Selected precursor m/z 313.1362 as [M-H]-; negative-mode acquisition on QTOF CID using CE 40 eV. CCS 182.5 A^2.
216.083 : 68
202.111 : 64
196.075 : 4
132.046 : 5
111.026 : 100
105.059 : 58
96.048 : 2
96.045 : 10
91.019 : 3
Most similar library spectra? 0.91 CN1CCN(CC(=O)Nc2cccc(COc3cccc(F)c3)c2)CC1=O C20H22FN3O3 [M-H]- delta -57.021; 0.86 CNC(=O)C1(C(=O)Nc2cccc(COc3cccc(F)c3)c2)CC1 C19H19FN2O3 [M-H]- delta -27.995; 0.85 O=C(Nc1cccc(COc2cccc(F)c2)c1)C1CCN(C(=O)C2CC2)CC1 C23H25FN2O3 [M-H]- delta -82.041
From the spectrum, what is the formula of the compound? C18H19FN2O2
For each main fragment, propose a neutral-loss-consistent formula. 216.083 C13H11FNO-, 202.111 C12H14N2O-, 196.075 C13H10NO-, 132.046 C8H6NO-, 111.026 C6H4FO-, 96.045 C5H6NO-
Structure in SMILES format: O=C(Nc1cccc(COc2cccc(F)c2)c1)C1CCNC1
